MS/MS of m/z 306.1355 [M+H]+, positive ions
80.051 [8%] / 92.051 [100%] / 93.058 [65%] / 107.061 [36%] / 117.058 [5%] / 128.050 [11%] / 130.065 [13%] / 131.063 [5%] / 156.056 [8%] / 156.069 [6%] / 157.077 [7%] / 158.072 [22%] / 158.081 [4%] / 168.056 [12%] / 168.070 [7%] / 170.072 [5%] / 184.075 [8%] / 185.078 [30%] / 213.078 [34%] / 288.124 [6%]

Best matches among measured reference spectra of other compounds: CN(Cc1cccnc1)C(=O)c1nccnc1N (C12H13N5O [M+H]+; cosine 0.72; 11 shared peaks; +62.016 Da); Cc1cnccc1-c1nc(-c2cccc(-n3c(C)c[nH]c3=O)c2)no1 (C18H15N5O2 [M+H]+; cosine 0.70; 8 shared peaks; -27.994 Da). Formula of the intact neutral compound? C17H15N5O. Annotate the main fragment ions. 213.078 C11H9N4O+; 168.056 C10H6N3+; 107.061 C6H7N2+; 93.058 C6H7N+; 92.051 C6H6N+. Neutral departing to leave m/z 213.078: C6H7N. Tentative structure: c1(NC(=O)c2ccc(NCc3ccncc3)nn2)ccccc1. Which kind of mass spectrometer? Bruker timsTOF Pro 2. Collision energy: 40 eV.
